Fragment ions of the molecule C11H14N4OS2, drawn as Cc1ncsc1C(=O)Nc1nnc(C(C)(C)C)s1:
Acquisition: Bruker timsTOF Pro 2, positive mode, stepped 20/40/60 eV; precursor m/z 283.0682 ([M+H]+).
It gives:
Mass	Relative intensity %	label
70.9956	3
73.0113	7
98.0064	5	C4H4NS+
100.0220	73	C4H6NS+
126.0013	19	C5H4NOS+
127.9918	9	C3H2N3OS+
184.0543	33	C7H10N3OS+
256.0576	9
283.0686	100	C11H15N4OS2+
